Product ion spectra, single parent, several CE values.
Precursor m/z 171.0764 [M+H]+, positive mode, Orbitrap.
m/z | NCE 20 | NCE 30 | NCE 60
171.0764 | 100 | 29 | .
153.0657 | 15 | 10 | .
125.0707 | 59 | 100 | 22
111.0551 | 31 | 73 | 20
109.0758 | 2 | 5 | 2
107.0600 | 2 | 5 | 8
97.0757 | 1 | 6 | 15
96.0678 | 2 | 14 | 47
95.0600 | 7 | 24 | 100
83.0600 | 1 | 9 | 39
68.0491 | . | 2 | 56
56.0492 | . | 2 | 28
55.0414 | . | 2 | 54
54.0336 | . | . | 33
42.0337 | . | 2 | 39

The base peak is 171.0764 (C7H11N2O3+) when the collision energy is low and 95.0600 (C5H7N2+) when it is high.
1. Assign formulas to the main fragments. 153.0657 C7H9N2O2+; 125.0707 C6H9N2O+; 111.0551 C5H7N2O+; 97.0757 C5H9N2+; 96.0678 C5H8N2+; 95.0600 C5H7N2+; 83.0600 C4H7N2+
2. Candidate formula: C7H10N2O3
3. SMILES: c1c(CC(O)C(=O)O)cnn1C
4. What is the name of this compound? 2-hydroxy-3-(1-methyl-1H-pyrazol-4-yl)propanoic acid
